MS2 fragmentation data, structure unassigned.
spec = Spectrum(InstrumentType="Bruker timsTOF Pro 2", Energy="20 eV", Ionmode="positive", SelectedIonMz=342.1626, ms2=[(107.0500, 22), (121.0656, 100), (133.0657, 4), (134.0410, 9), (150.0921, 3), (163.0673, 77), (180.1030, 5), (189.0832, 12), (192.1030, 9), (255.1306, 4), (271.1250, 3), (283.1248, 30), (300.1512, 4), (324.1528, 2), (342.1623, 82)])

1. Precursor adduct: [M+H]+
2. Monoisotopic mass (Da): 341.1540
3. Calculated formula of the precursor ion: C19H21FN3O2+
4. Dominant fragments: 300.1512 C17H19FN3O+, 283.1248 C17H16FN2O+, 255.1306 C16H16FN2+, 192.1030 C11H14NO2+, 189.0832 C11H10FN2+, 180.1030 C10H14NO2+, 163.0673 C9H8FN2+, 134.0410 C8H5FN+
5. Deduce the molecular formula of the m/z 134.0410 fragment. C8H5FN+
6. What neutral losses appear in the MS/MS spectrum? C2H2O (ketene) to 300.1512
7. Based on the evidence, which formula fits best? C19H20FN3O2
8. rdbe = 11
9. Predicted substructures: amide, tertiary amine, nitrile, benzene ring, pyrrolidine, furan, aryl fluoride
10. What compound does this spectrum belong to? N-[(5-{1-[(4-cyano-2-fluorophenyl)methyl]pyrrolidin-2-yl}furan-2-yl)methyl]acetamide
11. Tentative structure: CC(=O)NCc1ccc(C2CCCN2Cc2ccc(C#N)cc2F)o1
